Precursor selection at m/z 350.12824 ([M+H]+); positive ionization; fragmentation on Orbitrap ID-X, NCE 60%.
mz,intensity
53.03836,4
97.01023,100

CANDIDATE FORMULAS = C15H19N5O3S (+0.3 ppm), C13H13F2N9O (-0.4 ppm), C11H23F3N3O2PS (+2.6 ppm), C20H16FN3O2 (-4.8 ppm); 42 CHNOPSFCl formulas within 5 ppm
FORMULA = C15H19N5O3S
FRAGMENTS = 97.01023 C5H5S+, 53.03836 C4H5+
RDBE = 9
SMILES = CC(O)C(=O)N1CCN(C(=O)c2cn(Cc3cccs3)nn2)CC1
